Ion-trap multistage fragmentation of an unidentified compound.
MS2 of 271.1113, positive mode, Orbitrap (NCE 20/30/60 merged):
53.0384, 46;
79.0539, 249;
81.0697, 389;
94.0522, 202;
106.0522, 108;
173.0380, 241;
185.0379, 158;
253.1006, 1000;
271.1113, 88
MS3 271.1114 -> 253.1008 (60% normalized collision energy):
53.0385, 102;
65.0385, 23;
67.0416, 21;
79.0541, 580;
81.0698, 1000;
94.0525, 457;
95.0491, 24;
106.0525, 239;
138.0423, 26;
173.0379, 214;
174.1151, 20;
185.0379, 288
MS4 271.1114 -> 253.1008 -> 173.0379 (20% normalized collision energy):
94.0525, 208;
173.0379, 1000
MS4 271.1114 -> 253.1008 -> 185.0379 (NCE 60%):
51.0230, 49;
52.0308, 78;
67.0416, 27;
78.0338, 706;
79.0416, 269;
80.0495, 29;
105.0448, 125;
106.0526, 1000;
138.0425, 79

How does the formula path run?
C12H19N2O3S+ -(H2O)-> C12H17N2O2S+ -(C6H8)-> C6H9N2O2S+
C12H19N2O3S+ -(H2O)-> C12H17N2O2S+ -(C5H8)-> C7H9N2O2S+
Question: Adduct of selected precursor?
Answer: [M+H]+
Question: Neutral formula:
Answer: C12H18N2O3S
Question: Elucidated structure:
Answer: CS(=O)(=O)c1ccc(NCC2(O)CCCC2)nc1
